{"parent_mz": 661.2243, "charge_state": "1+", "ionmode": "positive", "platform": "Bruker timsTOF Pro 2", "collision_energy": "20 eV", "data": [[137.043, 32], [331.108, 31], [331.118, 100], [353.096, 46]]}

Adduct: [2M+H]+
Formula: C14H22N2O3S2
Smiles: N(Cc1cc2c(s1)CCC2)(C(=O)CS(=O)(=O)NC)C(C)C
